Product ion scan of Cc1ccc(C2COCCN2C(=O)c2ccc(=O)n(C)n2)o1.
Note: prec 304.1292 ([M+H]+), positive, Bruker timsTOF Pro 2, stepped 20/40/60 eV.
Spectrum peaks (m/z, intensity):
70.0287 7 C3H4NO+
95.0493 21 C6H7O+
109.0286 11 C6H5O2+
111.0560 11 C5H7N2O+
124.0634 14
136.0512 18 C6H6N3O+
137.0350 63 C6H5N2O2+
152.0711 7 C8H10NO2+
166.0871 17 C9H12NO2+
180.0774 72 C8H10N3O2+
222.0875 38 C10H12N3O3+
304.1297 100 C15H18N3O4+
Ion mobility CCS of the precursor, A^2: 171.8
